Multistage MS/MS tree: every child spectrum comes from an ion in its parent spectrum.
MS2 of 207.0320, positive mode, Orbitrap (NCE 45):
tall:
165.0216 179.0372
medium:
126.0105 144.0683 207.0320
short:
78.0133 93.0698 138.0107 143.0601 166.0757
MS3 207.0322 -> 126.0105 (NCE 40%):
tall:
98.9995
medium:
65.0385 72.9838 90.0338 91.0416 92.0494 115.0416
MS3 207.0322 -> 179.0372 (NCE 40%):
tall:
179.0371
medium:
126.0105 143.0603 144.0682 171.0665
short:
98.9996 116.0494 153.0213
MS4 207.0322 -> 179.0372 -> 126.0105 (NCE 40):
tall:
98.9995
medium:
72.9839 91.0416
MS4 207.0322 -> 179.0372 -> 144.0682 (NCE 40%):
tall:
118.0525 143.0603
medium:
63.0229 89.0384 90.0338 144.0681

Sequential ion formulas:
C10H8ClN2O+ -(CO)-> C9H8ClN2+ -(C3H3N)-> C6H5ClN+
C10H8ClN2O+ -(CO)-> C9H8ClN2+ -(Cl)-> C9H8N2+
State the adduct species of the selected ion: [M+H-H2O]+
Assigned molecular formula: C10H9ClN2O2
Connectivity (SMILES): O=C(O)CCc1nc2c(Cl)cccc2[nH]1
